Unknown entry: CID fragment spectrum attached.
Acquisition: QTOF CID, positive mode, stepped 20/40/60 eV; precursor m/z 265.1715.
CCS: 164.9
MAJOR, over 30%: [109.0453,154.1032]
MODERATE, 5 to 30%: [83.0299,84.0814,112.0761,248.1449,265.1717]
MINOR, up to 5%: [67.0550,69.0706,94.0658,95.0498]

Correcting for [M+H]+, the parent compound comes out at 265.1715 - 1.0073 = 264.1642 Da.
Q: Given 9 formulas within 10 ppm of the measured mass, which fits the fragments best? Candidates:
C15H21FN2O +1.6 ppm, 98%
C12H22F2N2O2 -2.7 ppm, 14%
C8H18F2N8 +7.5 ppm, 47%
C15H21FN2O explains m/z 95.0498 as C6H7O+, a fragment for which C8H18F2N8 has no subformula.
Selected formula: C15H21FN2O (error +1.6 ppm, RDBE 6).
Explained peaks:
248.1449 C15H19FNO+, loss of ammonia (H3N)
154.1032 C9H13FN+, loss of C6H9NO
112.0761 C6H10NO+, loss of C9H12FN
109.0453 C7H6F+, loss of C8H16N2O; fluorobenzyl
84.0814 C5H10N+, loss of C10H12FNO
Identification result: 2-amino-N-ethyl-N-[(3-fluorophenyl)methyl]cyclopentane-1-carboxamide (C15H21FN2O) with SMILES CCN(Cc1cccc(F)c1)C(=O)C1CCCC1N.
